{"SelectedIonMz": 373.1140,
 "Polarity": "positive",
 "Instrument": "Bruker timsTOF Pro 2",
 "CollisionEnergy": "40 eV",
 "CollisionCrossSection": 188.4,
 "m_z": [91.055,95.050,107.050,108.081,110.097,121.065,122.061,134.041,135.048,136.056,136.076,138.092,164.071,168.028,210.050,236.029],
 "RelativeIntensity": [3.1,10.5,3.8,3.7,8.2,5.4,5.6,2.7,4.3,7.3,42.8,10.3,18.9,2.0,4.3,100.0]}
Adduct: [M+H]+
Neutral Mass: 372.1056
Precursor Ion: C18H18FN4O2S+
Fragments: 236.029 C10H7FN3OS+; 164.071 C9H10NO2+; 136.076 C8H10NO+
Formula: C18H17FN4O2S
Rdbe: 12
Groups: urea, benzene ring, furan, aryl fluoride
Smiles: Cc1ccc(F)cc1-c1nnc(NC(=O)N2CCCc3occc3C2)s1
